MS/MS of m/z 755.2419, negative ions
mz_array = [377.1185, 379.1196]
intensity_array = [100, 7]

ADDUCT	[2M-H]-
FORMULA	C18H22N2O5S
INSTRUMENT	Bruker timsTOF Pro 2
COLLISION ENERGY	20 eV
CCS	260.9
